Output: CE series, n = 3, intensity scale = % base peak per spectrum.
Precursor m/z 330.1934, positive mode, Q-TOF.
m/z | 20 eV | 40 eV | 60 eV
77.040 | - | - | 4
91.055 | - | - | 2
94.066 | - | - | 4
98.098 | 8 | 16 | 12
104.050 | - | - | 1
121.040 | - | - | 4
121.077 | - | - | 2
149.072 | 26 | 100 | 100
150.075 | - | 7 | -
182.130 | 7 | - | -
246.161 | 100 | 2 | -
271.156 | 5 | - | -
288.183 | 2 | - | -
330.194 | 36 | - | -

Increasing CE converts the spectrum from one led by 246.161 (C14H20N3O+) to one led by 149.072 (C8H9N2O+).
{"adduct": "[M+H]+", "fragments": "246.161 C14H20N3O+; 149.072 C8H9N2O+; 98.098 C6H12N+", "formula": "C17H23N5O2", "smiles": "Cc1nc(C2CCCCCN2C(=O)c2[nH]nc3c2CCCC3)no1"}
